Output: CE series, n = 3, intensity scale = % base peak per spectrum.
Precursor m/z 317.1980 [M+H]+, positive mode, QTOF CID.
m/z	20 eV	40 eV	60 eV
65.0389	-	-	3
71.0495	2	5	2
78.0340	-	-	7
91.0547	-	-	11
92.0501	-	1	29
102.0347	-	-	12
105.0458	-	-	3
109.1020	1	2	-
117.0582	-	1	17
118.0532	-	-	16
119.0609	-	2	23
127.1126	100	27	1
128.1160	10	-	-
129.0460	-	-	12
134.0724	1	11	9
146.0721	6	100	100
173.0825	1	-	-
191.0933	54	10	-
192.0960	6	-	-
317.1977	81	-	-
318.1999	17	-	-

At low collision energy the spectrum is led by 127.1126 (C8H15O+); at high energy, 146.0721 (C8H8N3+) takes over.
Which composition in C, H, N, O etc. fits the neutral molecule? C17H24N4O2. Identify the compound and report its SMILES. Cc1nn(CC(=O)NC(C)(C)C2CCCCO2)c2ncccc12.
